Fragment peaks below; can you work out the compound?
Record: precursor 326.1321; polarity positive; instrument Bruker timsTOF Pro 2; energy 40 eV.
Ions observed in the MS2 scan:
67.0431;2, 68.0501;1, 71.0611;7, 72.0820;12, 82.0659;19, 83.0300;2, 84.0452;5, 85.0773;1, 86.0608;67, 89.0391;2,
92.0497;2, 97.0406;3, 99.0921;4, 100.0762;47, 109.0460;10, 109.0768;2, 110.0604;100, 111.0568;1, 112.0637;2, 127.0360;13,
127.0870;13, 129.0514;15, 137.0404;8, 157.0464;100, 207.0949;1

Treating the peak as [M+H]+ leaves a neutral of 326.1321 - 1.0073 = 325.1248 Da.
formula_candidates=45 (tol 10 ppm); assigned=C15H17F2N3O3; error=+3.2 ppm; rdbe=8
Product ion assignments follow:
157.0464 C8H7F2O+, loss of C7H11N3O2
129.0514 C7H7F2+, loss of C8H11N3O3
127.0870 C6H11N2O+, loss of C9H7F2NO2
127.0360 C7H5F2+, loss of C8H13N3O3
110.0604 C6H8NO+, loss of C9H10F2N2O2
99.0921 C5H11N2+, loss of C10H7F2NO3
84.0452 C4H6NO+, loss of C11H12F2N2O2
82.0659 C5H8N+, loss of C10H10F2N2O3
71.0611 C3H7N2+, loss of C12H11F2NO3
Substructure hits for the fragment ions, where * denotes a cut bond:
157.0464 *CCc1c(F)cc(O)cc1F
129.0514 *Cc1c(F)cc(*)cc1F
127.0870 *Nc1c(C)noc1CC
127.0360 *Cc1c(F)cc(*)cc1F
The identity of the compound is CCc1onc(C)c1NC(=O)NCCc1c(F)cc(O)cc1F, formula C15H17F2N3O3.
